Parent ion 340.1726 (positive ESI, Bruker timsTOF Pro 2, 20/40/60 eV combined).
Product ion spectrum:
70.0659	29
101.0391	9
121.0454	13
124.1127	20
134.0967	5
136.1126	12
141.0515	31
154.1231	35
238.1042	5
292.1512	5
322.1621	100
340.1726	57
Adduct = [M+H]+
Formula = C18H23F2NO3
Smiles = O=C(CCc1cc(F)ccc1F)N1CCCC1C1COCCC1O
